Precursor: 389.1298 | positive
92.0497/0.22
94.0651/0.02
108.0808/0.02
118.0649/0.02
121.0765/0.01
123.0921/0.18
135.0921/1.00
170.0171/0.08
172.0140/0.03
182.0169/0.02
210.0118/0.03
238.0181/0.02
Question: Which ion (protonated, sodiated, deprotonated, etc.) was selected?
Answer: [M+H]+
Question: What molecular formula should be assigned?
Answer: C18H18ClFN6O
Question: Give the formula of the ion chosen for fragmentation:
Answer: C18H19ClFN6O+
Question: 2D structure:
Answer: Cc1c(C(=O)NCc2cccnc2N(C)C)nnn1-c1ccc(Cl)cc1F
Question: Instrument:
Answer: Bruker timsTOF Pro 2
Question: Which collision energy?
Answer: 40 eV
Question: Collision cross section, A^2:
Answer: 199.1
